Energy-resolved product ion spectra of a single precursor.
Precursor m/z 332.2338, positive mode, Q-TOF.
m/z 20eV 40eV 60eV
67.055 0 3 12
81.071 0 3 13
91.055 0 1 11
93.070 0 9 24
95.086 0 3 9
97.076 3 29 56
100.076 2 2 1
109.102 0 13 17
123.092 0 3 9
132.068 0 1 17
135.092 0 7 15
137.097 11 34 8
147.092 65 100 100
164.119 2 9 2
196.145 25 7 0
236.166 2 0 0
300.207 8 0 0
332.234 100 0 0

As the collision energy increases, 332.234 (C19H30N3O2+) gives way to 147.092 (C9H11N2+) as the dominant ion.
- Which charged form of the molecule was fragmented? [M+H]+
- Main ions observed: 196.145 C10H18N3O+, 147.092 C9H11N2+, 137.097 C9H13O+, 135.092 C8H11N2+, 132.068 C8H8N2+, 109.102 C8H13+, 97.076 C5H9N2+, 93.070 C7H9+
- Give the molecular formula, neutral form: C19H29N3O2
- What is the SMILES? COC1CC(c2nc(C)c(C)[nH]2)N(C(=O)C=C2CCC(C)CC2)C1
